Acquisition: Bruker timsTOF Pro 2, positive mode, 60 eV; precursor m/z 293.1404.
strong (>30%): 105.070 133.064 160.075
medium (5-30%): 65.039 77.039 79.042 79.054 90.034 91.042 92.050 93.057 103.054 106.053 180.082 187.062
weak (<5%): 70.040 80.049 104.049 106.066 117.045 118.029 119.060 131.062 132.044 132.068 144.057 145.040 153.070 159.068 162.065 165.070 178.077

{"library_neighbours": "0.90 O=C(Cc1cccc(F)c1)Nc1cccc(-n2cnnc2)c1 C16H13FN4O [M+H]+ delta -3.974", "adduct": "[M+H]+", "candidate_formulas": "C17H16N4O (+2.4 ppm), C9H17F5N4O (+3.0 ppm), C15H21N2O2P (-3.2 ppm), C13H22ClFN2O2 (-7.7 ppm), C14H26ClO2P (-9.5 ppm); 25 CHNOPSFCl formulas within 10 ppm", "formula": "C17H16N4O", "smiles": "Cc1ccccc1CC(=O)Nc1cccc(-n2cnnc2)c1"}
